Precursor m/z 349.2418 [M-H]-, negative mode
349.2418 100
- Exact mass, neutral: 350.2491
- Based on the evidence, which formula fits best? C18H38O4S
- Give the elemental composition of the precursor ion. C18H37O4S-
- Instrument: Orbitrap ID-X
- Energy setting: NCE 20%
